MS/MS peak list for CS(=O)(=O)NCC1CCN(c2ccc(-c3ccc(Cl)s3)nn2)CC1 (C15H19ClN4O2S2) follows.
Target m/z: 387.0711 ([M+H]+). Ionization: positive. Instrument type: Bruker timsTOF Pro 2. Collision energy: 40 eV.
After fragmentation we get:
387.0716 100
292.0678 14
278.0522 12
264.0364 10
238.0208 12
224.0069 24
212.0062 12
196.9943 38
